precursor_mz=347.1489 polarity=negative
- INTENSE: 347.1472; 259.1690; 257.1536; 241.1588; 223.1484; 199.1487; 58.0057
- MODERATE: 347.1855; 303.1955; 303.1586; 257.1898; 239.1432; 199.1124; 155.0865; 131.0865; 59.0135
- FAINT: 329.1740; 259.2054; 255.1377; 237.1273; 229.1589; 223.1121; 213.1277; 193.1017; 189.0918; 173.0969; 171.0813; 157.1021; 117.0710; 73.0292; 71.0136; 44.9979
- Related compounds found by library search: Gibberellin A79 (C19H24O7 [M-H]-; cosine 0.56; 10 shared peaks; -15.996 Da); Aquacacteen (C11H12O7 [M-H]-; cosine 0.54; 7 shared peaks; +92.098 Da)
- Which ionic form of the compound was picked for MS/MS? [M-H]-
- Molecular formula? C19H24O6
- Interpreted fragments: 259.1690 C17H23O2-, 223.1484 C17H19-, 199.1487 C15H19-
- Key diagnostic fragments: 59.0135 = acetate or sugar cross-ring ion
- Natural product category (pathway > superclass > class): Terpenoids / Diterpenoids / Gibberellins
- Identify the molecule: Gibberellin A54
- Best-matching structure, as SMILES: C=C1CC23CC1CCC2C12OC(=O)C(C)(C(O)CC1O)C2C3C(=O)O
- Instrument: Orbitrap ID-X, MSn scans merged into one pseudo-MS2
- Collision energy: stepped or merged NCE 20/30/40/45/60
